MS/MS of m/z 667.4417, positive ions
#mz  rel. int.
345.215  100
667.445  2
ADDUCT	[2M+Na]+
NEUTRAL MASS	322.2256
FORMULA	C18H30N2O3
FRAGMENTS	345.215 C18H30N2NaO3+
INSTRUMENT	Bruker timsTOF Pro 2
COLLISION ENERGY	20 eV
CCS	261.2
